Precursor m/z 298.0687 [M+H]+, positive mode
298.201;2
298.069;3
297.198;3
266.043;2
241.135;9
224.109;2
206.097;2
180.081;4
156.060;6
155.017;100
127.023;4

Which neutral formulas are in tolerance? C14H10F3NO3 (+0.5 ppm), C8H16Cl2F3N3O (-2.8 ppm), C12H15N3O2S2 (+2.9 ppm); 50 CHNOPSFCl formulas within 10 ppm
Molecular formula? C12H15N3O2S2
Product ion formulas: 156.060 C6H10N3S+; 155.017 C7H7O2S+; 127.023 C6H7OS+
Can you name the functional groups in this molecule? ester; methoxy; thioether; thiophene
Enter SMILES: CCCc1nnc(SCc2ccc(C(=O)OC)s2)[nH]1
Name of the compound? methyl 5-{[(5-propyl-4H-1,2,4-triazol-3-yl)sulfanyl]methyl}thiophene-2-carboxylate
MS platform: Bruker timsTOF Pro 2
CE: 20 eV
Collision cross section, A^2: 164.2
